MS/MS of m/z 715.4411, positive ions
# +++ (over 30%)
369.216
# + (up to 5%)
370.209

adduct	[2M+Na]+
neutral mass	346.2256
formula	C20H30N2O3
precursor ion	C40H60N4NaO6+
fragments	369.216 C20H30N2NaO3+
rdbe	7
instrument	Bruker timsTOF Pro 2
collision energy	60 eV
ccs	283.9
